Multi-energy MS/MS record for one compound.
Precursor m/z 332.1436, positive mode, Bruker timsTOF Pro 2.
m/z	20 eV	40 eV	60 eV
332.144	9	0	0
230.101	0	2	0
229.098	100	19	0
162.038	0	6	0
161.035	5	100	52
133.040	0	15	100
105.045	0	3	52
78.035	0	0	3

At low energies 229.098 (C13H13N2O2+) dominates the spectrum; 133.040 (C7H5N2O+) does so at high energies.
Which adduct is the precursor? [M+H]+. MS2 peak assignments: 229.098 C13H13N2O2+, 161.035 C8H5N2O2+, 133.040 C7H5N2O+, 105.045 C6H5N2+. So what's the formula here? C17H21N3O2S. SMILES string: C1CN(C(=O)c2ccc3c(c2)[nH]c(=O)n3C2CCCC2)CCS1.
